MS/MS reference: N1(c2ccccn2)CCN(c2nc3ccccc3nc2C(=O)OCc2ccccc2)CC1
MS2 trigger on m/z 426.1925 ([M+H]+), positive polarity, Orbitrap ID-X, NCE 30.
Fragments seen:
strong (>30%): 91.0541 [C7H7+] 211.1228 290.1401 [C17H16N5+]
medium (5-30%): 121.0759 [C7H9N2+] 125.0148 145.0759 [C9H9N2+] 147.0915 [C9H11N2+] 172.0869 [C10H10N3+] 262.1335 [C17H16N3+] 291.1479 318.1346 [C18H16N5O+] 382.2020 [C24H24N5+] 426.1905 [C25H24N5O2+]
weak (<5%): 95.0604 [C5H7N2+] 119.0602 [C7H7N2+] 139.0385 146.0837 [C9H10N2+] 196.0868 [C12H10N3+] 241.0660 306.1229 [C18H16N3O2+]
